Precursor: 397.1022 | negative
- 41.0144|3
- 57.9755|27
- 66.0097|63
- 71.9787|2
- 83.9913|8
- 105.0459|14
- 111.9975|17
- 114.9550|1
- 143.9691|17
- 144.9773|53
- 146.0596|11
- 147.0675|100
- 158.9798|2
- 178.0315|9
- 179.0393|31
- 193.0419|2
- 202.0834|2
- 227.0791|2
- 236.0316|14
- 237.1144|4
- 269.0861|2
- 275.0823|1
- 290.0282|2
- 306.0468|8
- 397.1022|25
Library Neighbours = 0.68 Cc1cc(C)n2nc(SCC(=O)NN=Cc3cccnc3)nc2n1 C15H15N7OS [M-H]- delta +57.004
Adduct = [M-H]-
Neutral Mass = 398.1096
Formula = C17H18N8S2
Rdbe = 13
Smiles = Cc1cc(C)n2nc(SCc3nnc(SCc4ccccc4)n3N)nc2n1
Instrument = Orbitrap ID-X, MSn scans merged into one pseudo-MS2
Collision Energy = NCE 20/30/40/60 merged
